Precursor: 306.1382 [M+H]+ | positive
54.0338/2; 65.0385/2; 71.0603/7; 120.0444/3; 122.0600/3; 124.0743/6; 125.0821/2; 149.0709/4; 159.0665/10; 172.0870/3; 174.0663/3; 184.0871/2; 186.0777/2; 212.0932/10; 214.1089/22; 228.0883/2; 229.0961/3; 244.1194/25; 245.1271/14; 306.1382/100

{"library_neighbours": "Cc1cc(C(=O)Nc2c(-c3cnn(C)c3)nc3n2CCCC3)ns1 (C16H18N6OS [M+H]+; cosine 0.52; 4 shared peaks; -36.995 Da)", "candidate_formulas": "C14H19N5OS (-0.4 ppm), C10H22ClF2N3O3 (-2.8 ppm), C11H17F2N5O3 (+3.2 ppm); 15 CHNOPSFCl formulas within 5 ppm", "formula": "C14H19N5OS", "fragments": "245.1271 C12H15N5O+; 244.1194 C12H14N5O+; 214.1089 C11H12N5+; 212.0932 C11H10N5+; 124.0743 C5H8N4+; 120.0444 C7H6NO+", "groups": "methoxy, aniline nitrogen, thioether, benzene ring", "smiles": "CCSC(C)c1nc(N)nc(Nc2ccccc2OC)n1", "name": "6-[1-(ethylsulfanyl)ethyl]-N-(2-methoxyphenyl)-1,3,5-triazine-2,4-diamine", "instrument": "Orbitrap ID-X, MSn scans merged into one pseudo-MS2", "collision_energy": "merged NCE 20/40/45/60"}
